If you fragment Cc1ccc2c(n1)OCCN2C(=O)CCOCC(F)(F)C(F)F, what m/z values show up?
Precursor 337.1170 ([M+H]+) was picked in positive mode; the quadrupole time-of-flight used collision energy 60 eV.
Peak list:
strong (>30%): 80.0502 81.0576 92.0500 106.0657 117.0451 123.0923 133.0765 151.0871
CCS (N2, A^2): 168.2
